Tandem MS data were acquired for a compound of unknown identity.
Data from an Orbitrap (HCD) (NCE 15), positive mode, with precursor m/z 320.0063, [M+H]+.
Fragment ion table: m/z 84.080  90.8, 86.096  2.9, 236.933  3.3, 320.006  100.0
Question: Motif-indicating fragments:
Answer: 84.080 = tetrahydropyridinium (piperidine type)
Question: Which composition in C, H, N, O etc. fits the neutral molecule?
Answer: C10H14BrN3O2S
Question: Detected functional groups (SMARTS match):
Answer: sulfonamide, pyridine, piperidine, aryl bromide
Question: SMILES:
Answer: Nc1ncc(Br)cc1S(=O)(=O)N1CCCCC1
